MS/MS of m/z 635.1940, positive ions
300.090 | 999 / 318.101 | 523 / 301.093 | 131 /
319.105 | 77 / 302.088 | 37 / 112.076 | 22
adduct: [2M+H]+
neutral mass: 317.0931
formula: C16H16ClN3O2
fragments: 318.101 C16H17ClN3O2+; 300.090 C16H15ClN3O+
rdbe: 10
groups: amide; lactam; benzene ring; pyridine; aryl chloride
name: 7-chloro-N-{[(2R)-6-oxopiperidin-2-yl]methyl}quinoline-2-carboxamide
smiles: O=C1CCCC(CNC(=O)c2ccc3ccc(Cl)cc3n2)N1
instrument: Bruker timsTOF Pro 2
collision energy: stepped 20/40/60 eV
ccs: 238.4
